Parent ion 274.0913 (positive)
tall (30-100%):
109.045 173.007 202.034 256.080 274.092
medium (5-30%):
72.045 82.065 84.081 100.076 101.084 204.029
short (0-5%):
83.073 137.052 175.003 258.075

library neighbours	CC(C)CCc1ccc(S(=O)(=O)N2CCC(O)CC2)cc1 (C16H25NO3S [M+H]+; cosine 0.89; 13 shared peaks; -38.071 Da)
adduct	[M+H]+
candidate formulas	C12H16FNO3S (+1.9 ppm), C8H15N7S2 (+3.6 ppm), C12H19NO2S2 (-6.2 ppm); 25 CHNOPSFCl formulas within 10 ppm
formula	C12H16FNO3S
fragments	256.080 C12H15FNO2S+, 202.034 C8H9FNO2S+, 173.007 C7H6FO2S+, 109.045 C7H6F+, 101.084 C5H11NO+, 100.076 C5H10NO+, 84.081 C5H10N+, 82.065 C5H8N+
neutral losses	H2O (water) to 256.080
diagnostic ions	109.045 = fluorobenzyl, 84.081 = tetrahydropyridinium (piperidine type)
groups	alcohol; sulfonamide; benzene ring; piperidine; aryl fluoride
name	1-(4-fluoro-2-methylbenzenesulfonyl)piperidin-4-ol
smiles	Cc1cc(F)ccc1S(=O)(=O)N1CCC(O)CC1
instrument	Bruker timsTOF Pro 2
collision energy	20 eV
ccs	154.7
